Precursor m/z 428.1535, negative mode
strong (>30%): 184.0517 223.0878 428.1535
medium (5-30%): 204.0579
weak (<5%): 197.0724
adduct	[M-H]-
candidate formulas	C24H20FN5O2 (+1.6 ppm), C15H27Cl2F2N7O (-3.4 ppm), C14H26F2N5O6P (+4.4 ppm); 81 CHNOPSFCl formulas within 5 ppm
formula	C24H20FN5O2
fragments	223.0878 C14H11N2O-; 204.0579 C10H7FN3O-; 184.0517 C10H6N3O-
smiles	CC(NC(=O)c1cn[nH]c1-c1ccccc1F)c1ccc(NC(=O)c2ccncc2)cc1
instrument	Orbitrap ID-X
collision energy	NCE 20
